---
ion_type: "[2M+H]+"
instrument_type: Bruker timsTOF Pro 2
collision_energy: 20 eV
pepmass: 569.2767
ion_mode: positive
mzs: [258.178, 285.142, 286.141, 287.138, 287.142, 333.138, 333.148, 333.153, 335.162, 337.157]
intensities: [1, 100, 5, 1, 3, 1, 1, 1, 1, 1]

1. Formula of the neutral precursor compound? C14H18F2N2O2
2. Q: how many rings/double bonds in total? 6
